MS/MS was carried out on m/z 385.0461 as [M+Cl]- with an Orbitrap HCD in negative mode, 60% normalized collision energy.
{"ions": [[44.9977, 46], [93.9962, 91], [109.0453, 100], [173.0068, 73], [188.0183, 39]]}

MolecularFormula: C13H19FN2O4S2
Calc. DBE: 5
Proposed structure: Cc1ccc(S(=O)(=O)N2CCCC(NS(C)(=O)=O)C2)cc1F
